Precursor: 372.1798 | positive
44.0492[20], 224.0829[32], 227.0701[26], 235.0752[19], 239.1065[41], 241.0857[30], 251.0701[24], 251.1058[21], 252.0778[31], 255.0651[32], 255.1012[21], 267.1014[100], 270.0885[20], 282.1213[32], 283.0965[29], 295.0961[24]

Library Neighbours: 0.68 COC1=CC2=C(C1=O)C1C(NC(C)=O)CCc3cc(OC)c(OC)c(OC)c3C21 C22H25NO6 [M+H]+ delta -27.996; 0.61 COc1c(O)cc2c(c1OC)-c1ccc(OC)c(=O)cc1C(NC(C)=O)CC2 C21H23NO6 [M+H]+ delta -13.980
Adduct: [M+H]+
Neutral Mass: 371.1733
Formula: C21H25NO5
Precursor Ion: C21H26NO5+
Class: Hydrocarbon derivatives / Tropones
Np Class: Alkaloids / Tyrosine alkaloids / Phenethylisoquinoline alkaloids
Groups: methoxy, secondary amine, benzene ring
Smiles: c12cc(=O)c(OC)ccc1-c1c(cc(OC)c(OC)c1OC)CCC2NC
Name: Demecolcine
Instrument: Orbitrap ID-X
Collision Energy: NCE 60
